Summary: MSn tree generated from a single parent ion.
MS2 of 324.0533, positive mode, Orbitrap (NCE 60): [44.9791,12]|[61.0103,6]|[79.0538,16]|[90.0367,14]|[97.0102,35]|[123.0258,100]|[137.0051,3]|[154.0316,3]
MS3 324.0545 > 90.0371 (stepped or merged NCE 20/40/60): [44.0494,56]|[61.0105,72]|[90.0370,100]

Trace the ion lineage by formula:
C15H18NOS3+ -(C12H10OS2)-> C3H8NS+
Q: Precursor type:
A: [M+H]+
Q: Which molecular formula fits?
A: C15H17NOS3
Q: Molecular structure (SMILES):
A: O=C(Cc1cccs1)N1CCSC(c2cccs2)CC1
